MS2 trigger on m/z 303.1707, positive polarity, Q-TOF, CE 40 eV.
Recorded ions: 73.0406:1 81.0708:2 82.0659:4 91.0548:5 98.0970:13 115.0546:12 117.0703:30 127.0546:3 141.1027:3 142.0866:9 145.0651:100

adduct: [M+H]+
formula: C17H22N2O3
fragments: 145.0651 C10H9O+; 142.0866 C7H12NO2+; 117.0703 C9H9+; 115.0546 C9H7+; 98.0970 C6H12N+
smiles: CC(NC(=O)N1CCC(C)(O)CC1)c1cc2ccccc2o1
